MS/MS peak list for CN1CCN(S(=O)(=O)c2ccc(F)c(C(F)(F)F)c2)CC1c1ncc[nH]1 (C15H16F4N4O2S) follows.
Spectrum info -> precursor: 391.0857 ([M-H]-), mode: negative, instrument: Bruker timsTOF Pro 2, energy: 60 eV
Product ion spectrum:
-----
77.965 | 21 <NO2S->,
80.037 | 22 <C4H4N2->,
81.044 | 22 <C4H5N2->,
92.996 | 34,
106.041 | 34 <C5H4N3->,
107.048 | 263,
122.072 | 131 <C6H8N3->,
143.011 | 177 <C7H2F3->,
163.018 | 1000 <C7H3F4->,
165.113 | 26 <C8H13N4->,
178.028 | 295,
226.979 | 69 <C7H3F4O2S->,
241.990 | 96
-----
